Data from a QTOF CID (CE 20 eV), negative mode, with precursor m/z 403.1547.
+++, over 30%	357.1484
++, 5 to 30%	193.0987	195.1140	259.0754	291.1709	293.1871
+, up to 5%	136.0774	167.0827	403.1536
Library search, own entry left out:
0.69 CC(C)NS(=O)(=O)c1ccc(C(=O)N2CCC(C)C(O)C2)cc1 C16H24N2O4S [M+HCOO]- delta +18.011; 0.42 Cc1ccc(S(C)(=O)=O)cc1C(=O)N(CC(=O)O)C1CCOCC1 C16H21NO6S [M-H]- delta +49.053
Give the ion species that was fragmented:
[M+HCOO]-
Computed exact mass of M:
358.1562
Formulas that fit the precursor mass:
C16H26N2O5S (+0.7 ppm), C15H28ClFO6 (+1.8 ppm), C13H30N2O5S2 (-8.7 ppm); 73 CHNOPSFCl formulas within 10 ppm
Which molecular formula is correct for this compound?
C16H26N2O5S
Give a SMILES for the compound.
C(=O)(CC1(O)CCCCC1)N1CC2(C1)C(C(=O)NC)CCS2(=O)=O
